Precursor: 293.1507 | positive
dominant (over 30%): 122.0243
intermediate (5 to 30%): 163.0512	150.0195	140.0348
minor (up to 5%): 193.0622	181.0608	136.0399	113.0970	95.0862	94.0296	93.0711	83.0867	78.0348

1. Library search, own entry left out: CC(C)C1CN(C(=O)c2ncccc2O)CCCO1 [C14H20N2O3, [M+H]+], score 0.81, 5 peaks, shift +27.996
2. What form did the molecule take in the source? [M+H]+
3. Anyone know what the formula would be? C15H20N2O4
4. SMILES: CN(CCC1CCOCC1)C(=O)c1ccc(C(=O)O)cn1
5. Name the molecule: 6-{methyl[2-(oxan-4-yl)ethyl]carbamoyl}pyridine-3-carboxylic acid
6. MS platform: Bruker timsTOF Pro 2
7. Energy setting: 40 eV
